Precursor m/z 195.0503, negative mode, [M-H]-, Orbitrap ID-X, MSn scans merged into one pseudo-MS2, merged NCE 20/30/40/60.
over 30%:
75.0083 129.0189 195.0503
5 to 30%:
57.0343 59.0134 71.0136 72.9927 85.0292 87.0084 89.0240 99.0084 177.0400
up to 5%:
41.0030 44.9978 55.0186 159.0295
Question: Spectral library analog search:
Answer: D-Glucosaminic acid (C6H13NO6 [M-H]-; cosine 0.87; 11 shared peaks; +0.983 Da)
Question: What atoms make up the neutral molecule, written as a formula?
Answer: C6H12O7
Question: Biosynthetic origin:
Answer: Carbohydrates / Saccharides / Monosaccharides
Question: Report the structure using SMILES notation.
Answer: O=C(O)C(O)C(O)C(O)C(O)CO
Question: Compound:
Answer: gluconic acid
Question: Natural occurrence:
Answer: Escherichia coli, Arabidopsis thaliana, Vicia faba, Penicillium expansum and 4 more
